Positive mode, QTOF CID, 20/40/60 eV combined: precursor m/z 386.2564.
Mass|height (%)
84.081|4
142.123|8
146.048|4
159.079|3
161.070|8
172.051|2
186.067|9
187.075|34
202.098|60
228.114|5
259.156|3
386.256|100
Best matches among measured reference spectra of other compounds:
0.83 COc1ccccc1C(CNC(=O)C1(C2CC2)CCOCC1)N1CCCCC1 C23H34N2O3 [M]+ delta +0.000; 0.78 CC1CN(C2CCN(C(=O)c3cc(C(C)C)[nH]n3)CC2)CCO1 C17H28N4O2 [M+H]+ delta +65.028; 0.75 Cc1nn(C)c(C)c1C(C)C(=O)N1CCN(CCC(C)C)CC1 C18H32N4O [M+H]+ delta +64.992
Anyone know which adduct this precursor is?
[M+H]+
MONOISOTOPIC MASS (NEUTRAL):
385.2478
Which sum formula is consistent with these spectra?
C21H31N5O2
What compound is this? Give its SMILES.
C1CN(CC2CN(C(C)C)CCO2)CCN1c1ncnc2cccc(OC)c12
